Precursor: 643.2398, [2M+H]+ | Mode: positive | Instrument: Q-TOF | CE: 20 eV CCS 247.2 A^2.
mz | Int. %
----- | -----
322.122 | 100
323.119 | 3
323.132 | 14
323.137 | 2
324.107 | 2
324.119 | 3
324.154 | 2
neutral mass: 321.1147
formula: C15H19N3O3S
fragments: 322.122 C15H20N3O3S+
